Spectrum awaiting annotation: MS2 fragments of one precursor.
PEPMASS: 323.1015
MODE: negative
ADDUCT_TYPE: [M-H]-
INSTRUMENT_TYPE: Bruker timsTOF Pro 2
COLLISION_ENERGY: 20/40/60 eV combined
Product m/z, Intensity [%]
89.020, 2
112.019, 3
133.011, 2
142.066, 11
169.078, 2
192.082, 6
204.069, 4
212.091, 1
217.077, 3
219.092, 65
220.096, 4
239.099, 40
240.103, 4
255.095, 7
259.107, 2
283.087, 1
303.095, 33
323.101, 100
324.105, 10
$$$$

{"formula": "C16H15F3N2O2", "smiles": "O=C(O)C1CN(Cc2cccc3cccnc23)CC1C(F)(F)F"}
